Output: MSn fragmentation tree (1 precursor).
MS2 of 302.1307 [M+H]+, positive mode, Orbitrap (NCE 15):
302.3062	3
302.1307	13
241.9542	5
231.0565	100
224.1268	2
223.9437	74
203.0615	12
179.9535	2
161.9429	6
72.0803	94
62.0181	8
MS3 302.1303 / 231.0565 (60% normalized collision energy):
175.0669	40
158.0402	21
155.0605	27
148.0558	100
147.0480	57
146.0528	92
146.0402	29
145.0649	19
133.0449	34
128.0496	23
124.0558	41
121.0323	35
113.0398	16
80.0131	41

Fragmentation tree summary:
C16H17FN3O2+, minus C4H9N gives C12H8FN2O2+
{"formula": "C16H16FN3O2", "smiles": "O=C(Cn1nc(-c2ccccc2F)ccc1=O)N1CCCC1"}
